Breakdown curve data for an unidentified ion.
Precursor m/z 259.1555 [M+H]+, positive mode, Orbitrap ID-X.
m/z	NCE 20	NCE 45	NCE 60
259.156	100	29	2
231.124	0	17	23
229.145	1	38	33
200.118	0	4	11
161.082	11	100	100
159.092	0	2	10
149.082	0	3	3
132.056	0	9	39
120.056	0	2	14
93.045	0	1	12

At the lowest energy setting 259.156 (C14H19N4O+) is the base peak; at the highest, 161.082 (C8H9N4+) is.
FRAGMENTS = 231.124 C12H15N4O+; 229.145 C13H17N4+; 200.118 C12H14N3+; 161.082 C8H9N4+; 132.056 C7H6N3+; 120.056 C6H6N3+
FORMULA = C14H18N4O
NAME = 7-{2-methyl-7H-pyrrolo[2,3-d]pyrimidin-4-yl}-1-oxa-7-azaspiro[3.5]nonane
SMILES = Cc1nc(N2CCC3(CCO3)CC2)c2cc[nH]c2n1
